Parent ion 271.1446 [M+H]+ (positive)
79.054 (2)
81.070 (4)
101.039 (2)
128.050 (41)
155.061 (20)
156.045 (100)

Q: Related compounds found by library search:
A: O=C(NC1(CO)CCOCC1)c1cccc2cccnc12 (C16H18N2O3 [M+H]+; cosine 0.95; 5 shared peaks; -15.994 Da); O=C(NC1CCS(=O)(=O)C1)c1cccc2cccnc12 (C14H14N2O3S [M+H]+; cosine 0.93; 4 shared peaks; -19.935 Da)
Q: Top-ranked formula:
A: C16H18N2O2
Q: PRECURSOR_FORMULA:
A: C16H19N2O2+
Q: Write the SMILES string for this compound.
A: O=C(NC1CCC(O)CC1)c1cccc2cccnc12
Q: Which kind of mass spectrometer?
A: Bruker timsTOF Pro 2
Q: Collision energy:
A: 40 eV
Q: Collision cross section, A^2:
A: 166.6
